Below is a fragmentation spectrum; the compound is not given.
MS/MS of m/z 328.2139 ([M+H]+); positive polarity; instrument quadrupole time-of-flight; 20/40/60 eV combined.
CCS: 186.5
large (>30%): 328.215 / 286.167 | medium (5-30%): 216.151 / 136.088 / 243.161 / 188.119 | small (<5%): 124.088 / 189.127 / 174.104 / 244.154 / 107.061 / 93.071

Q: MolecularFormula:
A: C18H25N5O
Q: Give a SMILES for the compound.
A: Cc1cc(N2CC3CCCC3(c3nc(C(C)C)no3)C2)nc(C)n1
